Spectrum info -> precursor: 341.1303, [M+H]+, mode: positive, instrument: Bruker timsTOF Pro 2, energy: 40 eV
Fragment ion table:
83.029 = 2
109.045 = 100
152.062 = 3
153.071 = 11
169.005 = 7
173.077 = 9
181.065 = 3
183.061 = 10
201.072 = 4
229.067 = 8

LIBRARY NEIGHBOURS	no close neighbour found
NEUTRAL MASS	340.1223
CANDIDATE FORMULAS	C11H19ClF2N6O2 (+1.2 ppm), C19H17FN2O3 (+2.1 ppm), C9H18F2N8O2S (-3.3 ppm), C18H25ClO2S (-9.9 ppm); 73 CHNOPSFCl formulas within 10 ppm
FORMULA	C19H17FN2O3
SMILES	Cc1noc(C)c1NC(=O)c1cccc(OCc2ccc(F)cc2)c1
